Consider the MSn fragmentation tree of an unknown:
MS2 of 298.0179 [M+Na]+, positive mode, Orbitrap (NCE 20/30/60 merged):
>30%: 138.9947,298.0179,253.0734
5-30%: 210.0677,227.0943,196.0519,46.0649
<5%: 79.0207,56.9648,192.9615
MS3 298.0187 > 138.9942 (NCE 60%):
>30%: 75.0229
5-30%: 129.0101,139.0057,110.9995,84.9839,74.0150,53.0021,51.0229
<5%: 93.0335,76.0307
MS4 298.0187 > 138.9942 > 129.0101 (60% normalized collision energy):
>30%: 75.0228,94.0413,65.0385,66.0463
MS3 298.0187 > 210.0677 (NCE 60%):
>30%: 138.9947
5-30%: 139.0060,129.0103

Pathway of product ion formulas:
C10H13NNaO4S2+ -(C8H8NaS)-> C2H5NO4S+
Formula: C10H13NO4S2
Smiles: Cc1ccc(S(=O)(=O)N2CCCC2C(=O)O)s1
